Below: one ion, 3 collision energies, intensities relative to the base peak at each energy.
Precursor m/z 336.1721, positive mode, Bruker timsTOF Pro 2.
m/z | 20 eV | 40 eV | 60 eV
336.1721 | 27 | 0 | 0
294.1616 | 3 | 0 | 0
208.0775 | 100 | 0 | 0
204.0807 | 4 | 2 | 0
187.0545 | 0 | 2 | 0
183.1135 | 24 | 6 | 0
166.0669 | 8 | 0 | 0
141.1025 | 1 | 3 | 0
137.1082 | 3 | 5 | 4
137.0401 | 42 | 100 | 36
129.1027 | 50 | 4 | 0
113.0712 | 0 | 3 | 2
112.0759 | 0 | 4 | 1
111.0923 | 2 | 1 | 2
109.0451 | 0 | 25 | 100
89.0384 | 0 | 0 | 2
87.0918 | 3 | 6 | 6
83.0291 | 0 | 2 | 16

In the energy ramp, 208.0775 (C11H11FNO2+) starts as the base peak and 109.0451 (C7H6F+) ends as it.
PRECURSOR_TYPE: [M+H]+. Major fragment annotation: 208.0775 C11H11FNO2+, 137.0401 C8H6FO+, 129.1027 C6H13N2O+, 109.0451 C7H6F+. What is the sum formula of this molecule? C17H22FN3O3. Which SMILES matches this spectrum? CC(=O)N1CCN(C(=O)CCNC(=O)c2cc(F)ccc2C)CC1. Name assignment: N-[3-(4-acetylpiperazin-1-yl)-3-oxopropyl]-5-fluoro-2-methylbenzamide.
